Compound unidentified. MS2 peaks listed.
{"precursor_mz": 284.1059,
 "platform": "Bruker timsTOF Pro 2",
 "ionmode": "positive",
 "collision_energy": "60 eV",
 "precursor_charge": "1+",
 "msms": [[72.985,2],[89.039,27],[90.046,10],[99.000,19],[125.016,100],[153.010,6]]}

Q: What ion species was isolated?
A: [M+H]+
Q: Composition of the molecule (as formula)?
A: C14H18ClNO3
Q: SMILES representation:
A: COC1CC(CO)N(C(=O)c2cc(Cl)ccc2C)C1
Q: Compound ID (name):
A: [(2S,4S)-1-(5-chloro-2-methylbenzoyl)-4-methoxypyrrolidin-2-yl]methanol
